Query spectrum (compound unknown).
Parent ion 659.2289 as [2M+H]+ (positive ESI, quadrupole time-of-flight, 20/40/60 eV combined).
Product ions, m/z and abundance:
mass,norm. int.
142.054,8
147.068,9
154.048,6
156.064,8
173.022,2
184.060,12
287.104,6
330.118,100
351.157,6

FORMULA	C13H14F3N5O2
SMILES	CN(CC(O)C(F)(F)F)C(=O)Cn1nnc(-c2ccccc2)n1
